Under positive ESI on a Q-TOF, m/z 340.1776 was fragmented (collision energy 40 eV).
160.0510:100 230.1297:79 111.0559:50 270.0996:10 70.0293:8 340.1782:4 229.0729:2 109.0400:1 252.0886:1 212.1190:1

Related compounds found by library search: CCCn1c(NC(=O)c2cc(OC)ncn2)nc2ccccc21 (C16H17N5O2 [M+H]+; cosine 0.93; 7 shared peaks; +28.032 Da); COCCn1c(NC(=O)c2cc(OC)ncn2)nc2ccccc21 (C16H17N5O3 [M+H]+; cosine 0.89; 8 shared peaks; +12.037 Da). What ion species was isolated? [M+H]+. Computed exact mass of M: 339.1695. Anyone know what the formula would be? C18H21N5O2. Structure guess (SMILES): COc1cc(C(=O)Nc2nc3ccccc3n2CCC(C)C)ncn1.
